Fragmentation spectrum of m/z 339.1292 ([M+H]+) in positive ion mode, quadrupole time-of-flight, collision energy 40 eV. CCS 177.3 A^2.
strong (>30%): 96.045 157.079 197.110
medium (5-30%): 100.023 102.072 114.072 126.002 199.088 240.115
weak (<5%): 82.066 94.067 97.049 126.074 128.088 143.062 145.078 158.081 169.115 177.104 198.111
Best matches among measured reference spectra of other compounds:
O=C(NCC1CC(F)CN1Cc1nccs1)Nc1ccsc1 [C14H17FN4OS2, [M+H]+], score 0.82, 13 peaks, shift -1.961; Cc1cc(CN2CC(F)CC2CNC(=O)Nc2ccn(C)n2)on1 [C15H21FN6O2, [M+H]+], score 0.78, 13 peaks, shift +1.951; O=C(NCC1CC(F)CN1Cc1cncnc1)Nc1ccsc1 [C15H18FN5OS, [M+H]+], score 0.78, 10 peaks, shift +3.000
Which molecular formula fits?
C15H19FN4O2S
Total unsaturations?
8
Deduced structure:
C1C(F)CN(Cc2cc(C)no2)C1CNC(=O)Nc1ccsc1
